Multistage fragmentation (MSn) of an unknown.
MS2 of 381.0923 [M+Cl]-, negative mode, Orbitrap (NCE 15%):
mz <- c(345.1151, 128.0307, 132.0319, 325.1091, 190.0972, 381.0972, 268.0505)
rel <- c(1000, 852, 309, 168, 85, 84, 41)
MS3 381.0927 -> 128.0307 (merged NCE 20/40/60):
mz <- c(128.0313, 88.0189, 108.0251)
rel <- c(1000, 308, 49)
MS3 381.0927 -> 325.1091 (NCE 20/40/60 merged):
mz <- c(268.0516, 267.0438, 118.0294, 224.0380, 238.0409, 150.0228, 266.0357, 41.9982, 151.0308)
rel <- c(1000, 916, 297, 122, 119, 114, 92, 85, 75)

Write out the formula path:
C17H16ClF2N4O2- -(ClFH2)-> C17H14FN4O2-
1. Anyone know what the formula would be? C17H16F2N4O2
2. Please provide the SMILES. c1(NC(=O)Nc2c(F)cccc2F)ccc2onc(CN(C)C)c2c1
